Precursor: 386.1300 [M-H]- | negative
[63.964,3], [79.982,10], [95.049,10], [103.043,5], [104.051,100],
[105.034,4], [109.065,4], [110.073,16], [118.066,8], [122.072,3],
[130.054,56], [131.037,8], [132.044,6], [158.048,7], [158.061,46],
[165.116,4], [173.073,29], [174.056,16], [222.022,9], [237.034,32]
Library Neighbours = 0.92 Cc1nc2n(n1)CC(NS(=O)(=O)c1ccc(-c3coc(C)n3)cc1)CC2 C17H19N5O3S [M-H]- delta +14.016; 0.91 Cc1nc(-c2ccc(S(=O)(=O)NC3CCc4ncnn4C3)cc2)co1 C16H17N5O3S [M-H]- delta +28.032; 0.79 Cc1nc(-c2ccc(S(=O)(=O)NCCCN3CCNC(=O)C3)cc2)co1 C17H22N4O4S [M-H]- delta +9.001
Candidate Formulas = C18H21N5O3S (+2.0 ppm), C17H20F3N3O4 (-8.6 ppm), C18H26FNO3S2 (+8.9 ppm), C18H24F2NO4P (-9.9 ppm); 112 CHNOPSFCl formulas within 10 ppm
Formula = C18H21N5O3S
Precursor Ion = C18H20N5O3S-
Fragments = 158.061 C10H8NO-, 110.073 C5H8N3-, 79.982 H2NO2S-
Rdbe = 11
Groups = sulfonamide; benzene ring
Smiles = CCc1nc2n(n1)CC(NS(=O)(=O)c1ccc(-c3coc(C)n3)cc1)CC2
Instrument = Bruker timsTOF Pro 2
Collision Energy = 60 eV
Ccs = 202.1
